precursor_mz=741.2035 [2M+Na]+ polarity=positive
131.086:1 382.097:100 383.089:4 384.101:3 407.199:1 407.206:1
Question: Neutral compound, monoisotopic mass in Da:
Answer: 359.1070
Question: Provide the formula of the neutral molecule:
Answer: C21H14FN3O2
Question: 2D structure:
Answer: O=C(Nc1ccccc1-c1nc2ccccc2[nH]c1=O)c1cccc(F)c1
Question: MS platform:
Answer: Bruker timsTOF Pro 2
Question: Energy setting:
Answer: 60 eV
Question: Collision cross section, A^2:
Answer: 261.8
